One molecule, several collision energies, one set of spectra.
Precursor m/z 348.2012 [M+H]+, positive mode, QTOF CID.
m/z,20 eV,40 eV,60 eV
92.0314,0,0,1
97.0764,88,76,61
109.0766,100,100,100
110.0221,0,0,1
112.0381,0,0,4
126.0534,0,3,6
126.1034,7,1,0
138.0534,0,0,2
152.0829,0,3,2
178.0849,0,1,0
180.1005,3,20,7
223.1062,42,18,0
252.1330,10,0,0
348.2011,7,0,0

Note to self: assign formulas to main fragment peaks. 223.1062 C9H14F3N2O+; 180.1005 C8H13F3N+; 97.0764 C5H9N2+. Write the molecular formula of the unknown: C15H24F3N5O. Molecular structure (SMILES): Cc1c(CNC(=O)NCC2CCN(CC(F)(F)F)CC2)cnn1C.
